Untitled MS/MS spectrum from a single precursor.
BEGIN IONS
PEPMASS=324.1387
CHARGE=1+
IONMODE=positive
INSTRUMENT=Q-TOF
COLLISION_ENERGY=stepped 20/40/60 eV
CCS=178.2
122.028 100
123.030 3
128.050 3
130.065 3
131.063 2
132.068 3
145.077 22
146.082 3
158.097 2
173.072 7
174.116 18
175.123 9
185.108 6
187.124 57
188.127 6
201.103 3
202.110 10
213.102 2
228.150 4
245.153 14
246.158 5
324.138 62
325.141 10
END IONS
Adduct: [M+H]+
Formula: C15H21N3O3S
Smiles: c12cc(NC(=O)CN(C)S(C)(=O)=O)ccc1ccn2CCC
